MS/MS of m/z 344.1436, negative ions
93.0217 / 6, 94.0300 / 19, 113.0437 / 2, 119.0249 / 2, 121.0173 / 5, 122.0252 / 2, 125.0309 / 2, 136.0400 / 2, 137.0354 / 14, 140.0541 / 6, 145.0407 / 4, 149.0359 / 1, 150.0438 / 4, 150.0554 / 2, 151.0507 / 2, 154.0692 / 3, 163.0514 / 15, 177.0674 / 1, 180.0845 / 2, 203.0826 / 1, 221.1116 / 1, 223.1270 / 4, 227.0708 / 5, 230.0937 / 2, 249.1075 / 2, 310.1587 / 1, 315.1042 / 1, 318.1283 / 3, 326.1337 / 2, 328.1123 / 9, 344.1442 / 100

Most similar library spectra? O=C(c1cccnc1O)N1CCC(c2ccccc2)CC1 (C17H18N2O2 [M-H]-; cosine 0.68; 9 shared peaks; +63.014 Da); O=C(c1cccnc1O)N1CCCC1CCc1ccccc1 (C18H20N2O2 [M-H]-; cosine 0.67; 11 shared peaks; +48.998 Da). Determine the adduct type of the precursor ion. [M-H]-. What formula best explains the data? C18H23N3O2S. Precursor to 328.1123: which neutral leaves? CH4. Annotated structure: CC(C)(C)c1csc(C2CCN(C(=O)c3cccnc3O)CC2)n1. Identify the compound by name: 3-[4-(4-tert-butyl-1,3-thiazol-2-yl)piperidine-1-carbonyl]pyridin-2-ol. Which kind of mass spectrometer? Bruker timsTOF Pro 2. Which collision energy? 40 eV. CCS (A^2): 195.8.
